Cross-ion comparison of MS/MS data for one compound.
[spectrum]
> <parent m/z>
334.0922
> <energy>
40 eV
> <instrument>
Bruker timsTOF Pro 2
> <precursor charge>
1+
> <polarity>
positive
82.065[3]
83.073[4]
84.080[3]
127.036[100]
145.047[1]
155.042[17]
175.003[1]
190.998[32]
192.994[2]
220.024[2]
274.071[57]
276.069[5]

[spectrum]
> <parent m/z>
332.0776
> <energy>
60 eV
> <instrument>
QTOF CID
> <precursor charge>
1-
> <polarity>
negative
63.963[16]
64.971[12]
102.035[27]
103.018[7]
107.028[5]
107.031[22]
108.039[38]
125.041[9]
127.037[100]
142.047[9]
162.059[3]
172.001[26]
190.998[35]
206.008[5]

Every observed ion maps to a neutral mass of 333.0849 from 334.0922 as [M+H]+, 333.0849 from 332.0776 as [M-H]-.
Question: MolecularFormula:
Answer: C14H17F2NO4S
Question: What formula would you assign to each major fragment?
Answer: from the [M-H]- precursor, 190.998 C7H5F2O2S-, 127.037 C7H5F2-, 64.971 HO2S-, 63.963 O2S-
Question: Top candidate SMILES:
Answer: O=S(=O)(c1cccc(C(F)F)c1)N1CCCCC1CC(=O)O
Question: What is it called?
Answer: 2-{1-[3-(difluoromethyl)benzenesulfonyl]piperidin-2-yl}acetic acid
